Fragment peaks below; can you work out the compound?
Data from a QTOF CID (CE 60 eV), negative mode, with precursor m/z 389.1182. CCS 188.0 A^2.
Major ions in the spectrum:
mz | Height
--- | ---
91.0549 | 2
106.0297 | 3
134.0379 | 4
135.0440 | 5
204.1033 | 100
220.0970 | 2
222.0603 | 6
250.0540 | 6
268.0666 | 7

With [M-H]- as the ion type, we get M = 389.1182 + 1.0073 = 390.1255.
Exam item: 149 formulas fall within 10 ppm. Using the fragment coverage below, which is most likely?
C12H22N8O3S2 -0.4 ppm, 100%
C17H16F2N6O3 +0.7 ppm, 100%
C19H22N2O5S +1.4 ppm, 100%
C14H17F3N6O4 -2.2 ppm, 100%
C21H19N4O2P +2.3 ppm, 100%
Both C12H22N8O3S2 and C19H22N2O5S rationalize the MS/MS pattern to the same extent, and the correct formula is C19H22N2O5S (+1.4 ppm, RDBE 10).
Fragment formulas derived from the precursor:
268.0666 C12H14NO4S-, loss of C7H7NO
250.0540 C12H12NO3S-, loss of C7H9NO2
222.0603 C11H12NO2S-, loss of C8H9NO3
204.1033 C12H14NO2-, loss of C7H7NO3S
106.0297 C6H4NO-, loss of C13H17NO4S
Result: N-(4-methoxyphenyl)-2-methyl-5-(morpholine-4-carbonyl)benzene-1-sulfonamide | C19H22N2O5S | COc1ccc(NS(=O)(=O)c2cc(C(=O)N3CCOCC3)ccc2C)cc1
